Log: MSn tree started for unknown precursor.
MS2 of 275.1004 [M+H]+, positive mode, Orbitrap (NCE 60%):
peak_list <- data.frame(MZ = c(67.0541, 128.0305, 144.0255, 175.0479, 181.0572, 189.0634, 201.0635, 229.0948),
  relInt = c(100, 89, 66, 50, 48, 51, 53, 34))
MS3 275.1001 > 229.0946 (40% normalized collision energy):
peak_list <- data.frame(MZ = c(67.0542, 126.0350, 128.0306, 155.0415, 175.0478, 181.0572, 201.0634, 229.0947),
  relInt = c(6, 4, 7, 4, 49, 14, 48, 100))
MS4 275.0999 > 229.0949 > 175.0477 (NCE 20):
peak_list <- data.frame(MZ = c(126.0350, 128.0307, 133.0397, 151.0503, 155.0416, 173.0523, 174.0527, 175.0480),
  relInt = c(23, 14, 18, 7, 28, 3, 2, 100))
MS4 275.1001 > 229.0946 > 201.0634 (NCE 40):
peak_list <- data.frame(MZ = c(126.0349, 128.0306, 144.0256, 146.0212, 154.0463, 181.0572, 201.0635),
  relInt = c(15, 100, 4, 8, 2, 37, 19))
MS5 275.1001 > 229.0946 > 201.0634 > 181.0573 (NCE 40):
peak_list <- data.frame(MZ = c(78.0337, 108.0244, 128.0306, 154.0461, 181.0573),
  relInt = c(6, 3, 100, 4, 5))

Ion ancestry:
C12H14F3N2O2+ -(CH2O2)-> C11H12F3N2+ -(C4H6)-> C7H6F3N2+
C12H14F3N2O2+ -(CH2O2)-> C11H12F3N2+ -(C2H4)-> C9H8F3N2+ -(FH)-> C9H7F2N2+
Question: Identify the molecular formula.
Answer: C12H13F3N2O2
Question: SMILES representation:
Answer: O=C(O)C1CCCN(c2ncccc2C(F)(F)F)C1
